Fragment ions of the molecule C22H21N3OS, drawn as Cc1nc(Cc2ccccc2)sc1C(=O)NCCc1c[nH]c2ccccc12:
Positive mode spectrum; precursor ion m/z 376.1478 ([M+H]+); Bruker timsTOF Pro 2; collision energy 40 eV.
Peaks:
mass/charge | Int.
216.048 | 100
112.022 | 32
144.081 | 32
188.053 | 27
245.075 | 25
190.069 | 16
233.075 | 13
155.028 | 8
CCS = 188.3
